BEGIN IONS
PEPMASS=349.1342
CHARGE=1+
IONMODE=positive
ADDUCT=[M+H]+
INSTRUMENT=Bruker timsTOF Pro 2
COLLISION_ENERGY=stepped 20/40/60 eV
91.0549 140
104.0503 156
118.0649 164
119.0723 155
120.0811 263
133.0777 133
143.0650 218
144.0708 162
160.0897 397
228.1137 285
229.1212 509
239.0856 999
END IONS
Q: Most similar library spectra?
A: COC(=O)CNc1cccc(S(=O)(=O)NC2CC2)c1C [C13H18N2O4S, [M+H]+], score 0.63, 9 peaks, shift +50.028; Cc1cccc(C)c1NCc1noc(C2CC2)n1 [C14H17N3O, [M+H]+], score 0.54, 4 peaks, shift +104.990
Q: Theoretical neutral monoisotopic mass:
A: 348.1256
Q: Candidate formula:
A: C16H20N4O3S
Q: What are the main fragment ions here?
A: 239.0856 C11H15N2O2S+; 228.1137 C13H14N3O+; 120.0811 C8H10N+
Q: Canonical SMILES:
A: Cc1c(NCc2noc(C3CC3)n2)cccc1S(=O)(=O)NC1CC1
